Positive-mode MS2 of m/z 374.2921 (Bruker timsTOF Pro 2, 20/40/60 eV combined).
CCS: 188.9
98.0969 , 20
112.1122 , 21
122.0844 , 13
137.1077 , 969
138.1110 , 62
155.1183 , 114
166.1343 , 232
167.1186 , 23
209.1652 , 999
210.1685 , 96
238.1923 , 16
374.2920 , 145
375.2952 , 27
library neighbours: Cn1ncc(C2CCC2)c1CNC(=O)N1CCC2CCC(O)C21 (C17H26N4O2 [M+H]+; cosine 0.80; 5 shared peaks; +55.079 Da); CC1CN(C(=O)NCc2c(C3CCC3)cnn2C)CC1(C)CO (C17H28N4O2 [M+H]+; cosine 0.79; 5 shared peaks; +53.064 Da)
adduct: [M+H]+
formula: C21H35N5O
precursor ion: C21H36N5O+
fragments: 209.1652 C12H21N2O+; 166.1343 C9H16N3+; 155.1183 C8H15N2O+; 137.1077 C8H13N2+
smiles: CC(NC(=O)N1CC(C)(C)C1c1nccn1C)C1CCCN(C2CCC2)C1
